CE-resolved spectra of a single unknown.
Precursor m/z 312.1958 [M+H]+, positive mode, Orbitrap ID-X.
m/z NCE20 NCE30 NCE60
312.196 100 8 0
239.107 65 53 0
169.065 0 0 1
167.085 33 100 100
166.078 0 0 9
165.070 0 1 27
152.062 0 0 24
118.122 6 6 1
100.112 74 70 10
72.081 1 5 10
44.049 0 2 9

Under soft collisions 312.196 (C20H26NO2+) leads; under hard collisions 167.085 (C13H11+) leads.
FRAGMENTS: 239.107 C16H15O2+; 167.085 C13H11+; 165.070 C13H9+; 100.112 C6H14N+
FORMULA: C20H25NO2
NAME: adiphenine
SMILES: CCN(CC)CCOC(=O)C(c1ccccc1)c1ccccc1
